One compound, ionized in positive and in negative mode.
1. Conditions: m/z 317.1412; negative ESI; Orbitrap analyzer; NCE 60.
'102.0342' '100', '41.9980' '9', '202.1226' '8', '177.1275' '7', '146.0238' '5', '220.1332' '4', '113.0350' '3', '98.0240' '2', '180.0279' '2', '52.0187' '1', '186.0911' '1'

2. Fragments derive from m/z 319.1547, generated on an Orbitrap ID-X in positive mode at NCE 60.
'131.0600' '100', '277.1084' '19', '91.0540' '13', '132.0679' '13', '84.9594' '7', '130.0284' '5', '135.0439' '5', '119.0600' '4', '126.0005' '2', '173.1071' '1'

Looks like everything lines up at 318.1485 from 317.1412 as [M-H]-, 318.1474 from 319.1547 as [M+H]+ neutral.
1. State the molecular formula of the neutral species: C19H18N4O
2. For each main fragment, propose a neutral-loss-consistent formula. from the [M+H]+ precursor, 277.1084 C16H13N4O+, 132.0679 C8H8N2+, 131.0600 C8H7N2+, 130.0284 C8H4NO+, 91.0540 C7H7+
3. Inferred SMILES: CC(C)n1cnc2cc(CNC(=O)c3ccc(C#N)cc3)ccc21
4. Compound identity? 4-CYANO-N-{[1-(PROPAN-2-YL)-1H-1,3-BENZODIAZOL-5-YL]METHYL}BENZAMIDE
